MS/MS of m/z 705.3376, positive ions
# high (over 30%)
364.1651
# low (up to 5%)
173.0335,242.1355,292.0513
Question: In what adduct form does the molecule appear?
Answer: [2M+Na]+
Question: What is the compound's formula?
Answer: C19H23N3O3
Question: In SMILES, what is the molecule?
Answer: C(OC1CCCC1)c1ccc(NC(=O)c2c(C)c(C)n[nH]c2=O)cc1
Question: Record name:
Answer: N-{4-[(cyclopentyloxy)methyl]phenyl}-5,6-dimethyl-3-oxo-2,3-dihydropyridazine-4-carboxamide
Question: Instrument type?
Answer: Bruker timsTOF Pro 2
Question: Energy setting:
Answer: 60 eV
Question: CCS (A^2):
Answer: 262.8
